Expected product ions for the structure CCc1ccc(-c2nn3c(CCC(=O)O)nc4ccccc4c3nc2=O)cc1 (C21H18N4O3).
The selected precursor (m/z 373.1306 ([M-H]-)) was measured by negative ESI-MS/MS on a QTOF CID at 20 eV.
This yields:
30-100% | 198.0669,329.1408 [C20H17N4O-]
5-30% | 301.1234,373.1300 [C21H17N4O3-]
Ion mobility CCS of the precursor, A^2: 194.5
